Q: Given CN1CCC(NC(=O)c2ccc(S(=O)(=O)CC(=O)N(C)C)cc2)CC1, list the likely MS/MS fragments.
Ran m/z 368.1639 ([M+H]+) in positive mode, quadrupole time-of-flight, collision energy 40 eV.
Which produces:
• [368.163]=5
• [337.122]=7
• [292.064]=2
• [254.048]=25
• [218.142]=15
• [187.099]=4
• [98.097]=100
• [96.081]=6
• [70.066]=23
